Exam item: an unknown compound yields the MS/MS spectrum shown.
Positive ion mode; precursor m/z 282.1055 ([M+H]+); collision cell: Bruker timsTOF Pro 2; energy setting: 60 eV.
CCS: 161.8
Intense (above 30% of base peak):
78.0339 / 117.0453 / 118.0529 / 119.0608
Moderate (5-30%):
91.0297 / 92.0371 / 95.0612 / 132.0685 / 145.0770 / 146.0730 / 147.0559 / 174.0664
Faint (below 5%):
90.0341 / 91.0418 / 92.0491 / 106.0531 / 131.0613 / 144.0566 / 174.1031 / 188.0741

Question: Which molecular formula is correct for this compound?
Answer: C13H13F2N3O2
Question: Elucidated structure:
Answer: O=C(c1ccc2nccn2c1)N1CCOC(C(F)F)C1
